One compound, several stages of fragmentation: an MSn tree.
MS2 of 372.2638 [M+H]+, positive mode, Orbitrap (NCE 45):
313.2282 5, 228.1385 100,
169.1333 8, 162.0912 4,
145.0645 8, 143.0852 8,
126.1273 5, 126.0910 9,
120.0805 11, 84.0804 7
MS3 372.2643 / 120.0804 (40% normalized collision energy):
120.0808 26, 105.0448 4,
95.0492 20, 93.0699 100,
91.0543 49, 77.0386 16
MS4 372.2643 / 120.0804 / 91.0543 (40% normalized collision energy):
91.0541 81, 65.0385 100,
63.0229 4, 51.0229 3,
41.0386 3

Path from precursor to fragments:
C22H34N3O2+, minus C14H24N2O2 gives C8H10N+, minus CH3N gives C7H7+
Q: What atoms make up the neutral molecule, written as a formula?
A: C22H33N3O2
Q: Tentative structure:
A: C1(CN2CCCCC2)CCCN1C(=O)CC(NC(C)=O)c1ccc(C)cc1
